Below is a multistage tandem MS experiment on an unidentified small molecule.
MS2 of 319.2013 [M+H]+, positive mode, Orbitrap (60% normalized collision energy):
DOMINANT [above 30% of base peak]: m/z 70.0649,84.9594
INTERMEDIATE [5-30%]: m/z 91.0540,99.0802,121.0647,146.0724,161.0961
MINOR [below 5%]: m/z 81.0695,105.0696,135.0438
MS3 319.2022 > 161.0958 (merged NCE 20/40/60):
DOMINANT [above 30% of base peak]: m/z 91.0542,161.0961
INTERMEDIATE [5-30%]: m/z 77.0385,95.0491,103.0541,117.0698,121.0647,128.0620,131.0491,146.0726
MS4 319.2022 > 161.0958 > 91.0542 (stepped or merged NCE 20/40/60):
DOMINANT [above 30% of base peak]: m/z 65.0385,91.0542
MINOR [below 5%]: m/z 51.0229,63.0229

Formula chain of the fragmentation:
C18H27N2O3+ -(C7H14N2O2)-> C11H13O+ -(C4H6O)-> C7H7+
Q: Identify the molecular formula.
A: C18H26N2O3
Q: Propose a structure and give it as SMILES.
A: O(C)c1ccc(C2CCCN2C(=O)NCC2CCOCC2)cc1
